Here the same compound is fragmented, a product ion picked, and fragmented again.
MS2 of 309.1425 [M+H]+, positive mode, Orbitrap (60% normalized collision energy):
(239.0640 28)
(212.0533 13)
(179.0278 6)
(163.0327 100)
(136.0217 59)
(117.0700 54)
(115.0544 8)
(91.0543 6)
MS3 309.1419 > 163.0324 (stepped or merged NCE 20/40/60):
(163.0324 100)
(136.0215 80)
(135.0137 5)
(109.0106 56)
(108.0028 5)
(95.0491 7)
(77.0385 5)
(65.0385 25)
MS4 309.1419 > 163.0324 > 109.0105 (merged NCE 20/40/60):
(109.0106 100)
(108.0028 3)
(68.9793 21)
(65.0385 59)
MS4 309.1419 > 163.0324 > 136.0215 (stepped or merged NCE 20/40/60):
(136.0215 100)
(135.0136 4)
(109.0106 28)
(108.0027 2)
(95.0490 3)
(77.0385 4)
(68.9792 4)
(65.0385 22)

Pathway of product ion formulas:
C19H21N2S+ -(C11H14)-> C8H7N2S+ -(C2H2N2)-> C6H5S+
C19H21N2S+ -(C11H14)-> C8H7N2S+ -(CHN)-> C7H6NS+
Assigned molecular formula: C19H20N2S
SMILES: CC(C)C1CN2C(=NC1c1ccccc1)Sc1ccccc12
